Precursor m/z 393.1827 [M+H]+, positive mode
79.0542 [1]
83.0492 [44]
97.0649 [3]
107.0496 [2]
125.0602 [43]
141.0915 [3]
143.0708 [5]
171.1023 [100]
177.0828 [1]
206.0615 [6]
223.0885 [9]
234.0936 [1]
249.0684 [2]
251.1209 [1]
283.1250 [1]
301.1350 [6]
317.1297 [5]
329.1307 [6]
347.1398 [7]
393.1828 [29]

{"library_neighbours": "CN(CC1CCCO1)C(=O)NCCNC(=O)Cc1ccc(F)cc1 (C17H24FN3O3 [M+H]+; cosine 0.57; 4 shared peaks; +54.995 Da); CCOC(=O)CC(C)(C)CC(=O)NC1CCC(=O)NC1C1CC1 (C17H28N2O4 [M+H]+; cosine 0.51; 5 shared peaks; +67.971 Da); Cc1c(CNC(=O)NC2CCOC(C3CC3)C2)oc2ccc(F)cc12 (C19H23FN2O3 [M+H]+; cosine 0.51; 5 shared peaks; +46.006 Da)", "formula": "C20H25FN2O5", "fragments": "347.1398 C18H20FN2O4+; 329.1307 C18H18FN2O3+; 301.1350 C17H18FN2O2+; 223.0885 C11H12FN2O2+; 206.0615 C11H9FNO2+; 171.1023 C9H15O3+; 125.0602 C7H9O2+; 83.0492 C5H7O+", "smiles": "CCOC1COCCC1CC(=O)NC(Cc1c[nH]c2cc(F)ccc12)C(=O)O", "instrument": "Bruker timsTOF Pro 2", "collision_energy": "20 eV", "ccs": "189.4"}
